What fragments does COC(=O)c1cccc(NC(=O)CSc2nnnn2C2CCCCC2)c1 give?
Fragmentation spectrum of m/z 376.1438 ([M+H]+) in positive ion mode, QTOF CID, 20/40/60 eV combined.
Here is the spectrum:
# DOMINANT [>30%]
182.028 [C8H8NO2S+] 192.012 [C9H6NO2S+] 150.001 294.066 [C11H12N5O3S+] 224.038 [C10H10NO3S+] 164.017 [C8H6NOS+] 262.039 [C10H8N5O2S+] 136.022 [C7H6NS+] 376.144 [C17H22N5O3S+]
# INTERMEDIATE [5-30%]
344.117 [C16H18N5O2S+] 165.024 [C6H5N4S+] 152.017
